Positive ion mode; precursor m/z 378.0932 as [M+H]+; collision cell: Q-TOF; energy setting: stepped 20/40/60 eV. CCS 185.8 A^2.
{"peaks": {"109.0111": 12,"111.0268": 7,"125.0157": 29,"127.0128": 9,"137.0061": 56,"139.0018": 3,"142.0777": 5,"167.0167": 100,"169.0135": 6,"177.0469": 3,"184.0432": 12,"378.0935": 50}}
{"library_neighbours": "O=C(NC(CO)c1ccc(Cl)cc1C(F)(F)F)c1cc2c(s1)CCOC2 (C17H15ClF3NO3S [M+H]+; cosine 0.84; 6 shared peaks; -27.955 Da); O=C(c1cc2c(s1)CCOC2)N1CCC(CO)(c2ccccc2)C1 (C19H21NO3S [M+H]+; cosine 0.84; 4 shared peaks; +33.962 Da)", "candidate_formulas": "C10H13F6N7S (+0.5 ppm), C19H20ClNO3S (+1.8 ppm), C11H18F3N3O6S (-2.4 ppm), C11H25Cl2N5OS2 (-4.9 ppm), C16H15F4NO5 (-7.2 ppm); 137 CHNOPSFCl formulas within 10 ppm", "formula": "C19H20ClNO3S", "diagnostic_ions": "125.0157 = chlorobenzyl", "groups": "amide, benzene ring, thiophene, aryl chloride", "smiles": "O=C(NC1(Cc2ccc(Cl)cc2)CCOC1)c1cc2c(s1)CCOC2", "name": "N-{3-[(4-chlorophenyl)methyl]oxolan-3-yl}-4H,6H,7H-thieno[3,2-c]pyran-2-carboxamide"}
